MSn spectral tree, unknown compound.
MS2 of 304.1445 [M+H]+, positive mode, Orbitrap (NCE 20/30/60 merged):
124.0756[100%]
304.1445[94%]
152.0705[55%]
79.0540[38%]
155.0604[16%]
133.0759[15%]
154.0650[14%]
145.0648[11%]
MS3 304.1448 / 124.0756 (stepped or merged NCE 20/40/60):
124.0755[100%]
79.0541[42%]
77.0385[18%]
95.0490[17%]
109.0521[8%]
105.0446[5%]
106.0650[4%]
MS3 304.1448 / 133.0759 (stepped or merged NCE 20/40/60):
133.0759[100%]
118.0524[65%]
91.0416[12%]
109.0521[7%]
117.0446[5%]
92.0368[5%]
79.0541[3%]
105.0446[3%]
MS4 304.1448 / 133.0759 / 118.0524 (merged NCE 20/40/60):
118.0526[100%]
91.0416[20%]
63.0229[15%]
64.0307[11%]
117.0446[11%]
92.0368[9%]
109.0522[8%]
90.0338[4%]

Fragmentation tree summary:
C19H18N3O+, minus C11H9NO gives C8H9N2+, minus CH3 gives C7H6N2+
What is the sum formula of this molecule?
C19H17N3O
Putative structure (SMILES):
CCc1ccc(C(=O)NN=Cc2ccc3ccccc3c2)nc1
